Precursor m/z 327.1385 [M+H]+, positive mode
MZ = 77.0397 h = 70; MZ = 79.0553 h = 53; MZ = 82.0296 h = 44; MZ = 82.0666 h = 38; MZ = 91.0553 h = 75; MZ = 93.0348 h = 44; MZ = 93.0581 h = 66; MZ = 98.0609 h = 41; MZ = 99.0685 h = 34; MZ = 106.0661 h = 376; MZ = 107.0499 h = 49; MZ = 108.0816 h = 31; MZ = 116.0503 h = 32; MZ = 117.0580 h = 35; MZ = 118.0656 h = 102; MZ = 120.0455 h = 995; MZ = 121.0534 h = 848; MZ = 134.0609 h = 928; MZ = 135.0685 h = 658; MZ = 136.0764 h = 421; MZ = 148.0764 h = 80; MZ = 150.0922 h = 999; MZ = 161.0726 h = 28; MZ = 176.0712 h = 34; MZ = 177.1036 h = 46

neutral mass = 326.1300
candidate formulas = C16H18N6S (-0.4 ppm), C13H27O5PS (-1.4 ppm), C23H18O2 (+1.7 ppm), C15H22N2O4S (+3.7 ppm); 54 CHNOPSFCl formulas within 10 ppm
formula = C15H22N2O4S
smiles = COc1ccccc1N1CCN(C(=O)C(C)S(C)(=O)=O)CC1
instrument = Bruker timsTOF Pro 2
collision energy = 60 eV
ccs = 172.8
